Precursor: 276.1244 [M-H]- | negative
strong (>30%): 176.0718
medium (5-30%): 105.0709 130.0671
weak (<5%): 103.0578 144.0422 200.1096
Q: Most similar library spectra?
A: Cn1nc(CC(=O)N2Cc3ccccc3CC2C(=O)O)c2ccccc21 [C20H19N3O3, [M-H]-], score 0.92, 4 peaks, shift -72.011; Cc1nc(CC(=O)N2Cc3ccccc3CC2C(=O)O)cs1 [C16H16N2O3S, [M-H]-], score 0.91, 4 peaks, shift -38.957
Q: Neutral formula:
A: C15H19NO4
Q: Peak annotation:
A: 200.1096 C13H14NO-; 176.0718 C10H10NO2-; 144.0422 C6H8O4-; 130.0671 C9H8N-; 105.0709 C8H9-
Q: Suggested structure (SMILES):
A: COC(C)CC(=O)N1Cc2ccccc2CC1C(=O)O
Q: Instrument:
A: Bruker timsTOF Pro 2
Q: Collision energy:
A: 40 eV
Q: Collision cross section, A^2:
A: 167.7
